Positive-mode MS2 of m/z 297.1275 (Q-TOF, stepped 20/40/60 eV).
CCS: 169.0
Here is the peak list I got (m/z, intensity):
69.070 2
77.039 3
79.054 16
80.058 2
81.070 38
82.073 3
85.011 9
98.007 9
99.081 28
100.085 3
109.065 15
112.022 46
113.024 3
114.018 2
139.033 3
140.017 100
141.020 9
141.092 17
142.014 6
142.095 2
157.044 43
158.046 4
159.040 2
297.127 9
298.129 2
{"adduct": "[M+H]+", "formula": "C14H20N2O3S", "groups": "ester, amide, methoxy, thiazole", "smiles": "COC(=O)CC(C)(NC(=O)CCc1cscn1)C1CC1"}
